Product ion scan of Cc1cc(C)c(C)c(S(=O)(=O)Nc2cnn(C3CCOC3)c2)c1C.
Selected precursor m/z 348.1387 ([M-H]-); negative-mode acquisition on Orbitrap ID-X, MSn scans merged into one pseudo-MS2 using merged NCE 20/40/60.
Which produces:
61.970:6 63.962:59 133.102:20 149.097:7 197.064:20 214.029:4 348.138:100
